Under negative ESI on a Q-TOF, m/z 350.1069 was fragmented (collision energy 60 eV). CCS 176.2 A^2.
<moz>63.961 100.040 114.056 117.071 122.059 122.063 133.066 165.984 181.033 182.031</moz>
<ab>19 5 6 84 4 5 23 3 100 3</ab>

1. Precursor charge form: [M-H]-
2. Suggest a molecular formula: C17H21NO5S
3. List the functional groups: carboxylic acid; amide; benzene ring; pyrrolidine
4. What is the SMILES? O=C(O)C1CCCN1C(=O)CCS(=O)(=O)c1ccc2c(c1)CCC2
